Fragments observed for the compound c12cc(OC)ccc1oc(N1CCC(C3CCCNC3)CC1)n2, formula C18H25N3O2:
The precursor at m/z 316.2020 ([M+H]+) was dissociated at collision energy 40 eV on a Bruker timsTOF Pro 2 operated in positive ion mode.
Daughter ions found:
[84.081,0.11], [123.045,0.13], [152.144,0.61], [165.067,0.23], [177.066,0.80], [191.082,0.09], [299.177,0.13], [316.203,1.00]
